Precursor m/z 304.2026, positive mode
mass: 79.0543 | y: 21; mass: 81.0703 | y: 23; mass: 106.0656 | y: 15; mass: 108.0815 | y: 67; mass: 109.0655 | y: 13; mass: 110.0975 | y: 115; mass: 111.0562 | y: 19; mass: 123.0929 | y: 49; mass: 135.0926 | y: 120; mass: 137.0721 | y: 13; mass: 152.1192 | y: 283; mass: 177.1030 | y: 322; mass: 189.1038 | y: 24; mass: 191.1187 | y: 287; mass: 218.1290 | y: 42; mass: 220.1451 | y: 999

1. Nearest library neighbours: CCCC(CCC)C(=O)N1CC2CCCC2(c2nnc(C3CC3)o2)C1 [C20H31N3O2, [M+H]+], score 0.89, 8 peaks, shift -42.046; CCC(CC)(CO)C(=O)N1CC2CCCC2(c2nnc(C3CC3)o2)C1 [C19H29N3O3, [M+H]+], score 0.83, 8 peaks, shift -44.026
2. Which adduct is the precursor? [M+H]+
3. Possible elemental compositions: C14H26FN3O3 (-1.6 ppm), C17H25N3O2 (+2.1 ppm), C12H26ClN7 (+5.0 ppm), C12H25F4N3O (+6.4 ppm), C12H23F2N7 (-9.8 ppm); 10 CHNOPSFCl formulas within 10 ppm
4. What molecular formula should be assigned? C17H25N3O2
5. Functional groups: amide, pyrrolidine
6. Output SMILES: CC(C)(C)C(=O)N1CC2CCCC2(c2nnc(C3CC3)o2)C1
7. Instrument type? Bruker timsTOF Pro 2
8. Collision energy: 40 eV
9. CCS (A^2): 173.0
